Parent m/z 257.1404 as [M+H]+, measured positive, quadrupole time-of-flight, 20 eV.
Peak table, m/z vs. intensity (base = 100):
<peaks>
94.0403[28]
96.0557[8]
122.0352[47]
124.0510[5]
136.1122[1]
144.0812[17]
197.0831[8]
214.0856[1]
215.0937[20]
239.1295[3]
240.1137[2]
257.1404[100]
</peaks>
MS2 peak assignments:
239.1295 C14H15N4+; 215.0937 C11H11N4O+; 197.0831 C11H9N4+; 144.0812 C10H10N+; 124.0510 C5H6N3O+; 122.0352 C5H4N3O+; 96.0557 C4H6N3+; 94.0403 C4H4N3+
Interpret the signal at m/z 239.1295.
C14H15N4+
Neutral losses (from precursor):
H2O (water) to 239.1295; C3H6 (propene) to 215.0937
Identify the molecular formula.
C14H16N4O
Putative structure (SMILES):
CC(C)c1ccccc1NC(=O)c1nccnc1N
Compound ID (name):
3-amino-N-[2-(propan-2-yl)phenyl]pyrazine-2-carboxamide
